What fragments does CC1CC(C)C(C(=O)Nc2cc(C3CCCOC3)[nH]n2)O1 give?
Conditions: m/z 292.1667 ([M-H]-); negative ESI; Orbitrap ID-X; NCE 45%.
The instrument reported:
over 30% at m/z 166.0979.
5 to 30% at m/z 136.0874,192.0771,250.1190,292.1661.
up to 5% at m/z 125.0602.
